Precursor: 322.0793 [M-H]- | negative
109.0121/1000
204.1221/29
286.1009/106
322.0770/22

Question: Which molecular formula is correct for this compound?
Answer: C15H18ClN3OS
Question: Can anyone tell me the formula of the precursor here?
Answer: C15H17ClN3OS-
Question: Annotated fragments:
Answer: 286.1009 C15H16N3OS-, 109.0121 C6H5S-
Question: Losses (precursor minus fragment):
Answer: ClH (hydrogen chloride) to 286.1009
Question: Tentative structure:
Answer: Cc1cn2c(n1)CCC(NC(=O)CCc1ccc(Cl)s1)C2
Question: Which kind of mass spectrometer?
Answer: Bruker timsTOF Pro 2
Question: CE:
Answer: stepped 20/40/60 eV
Question: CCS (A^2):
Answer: 180.2
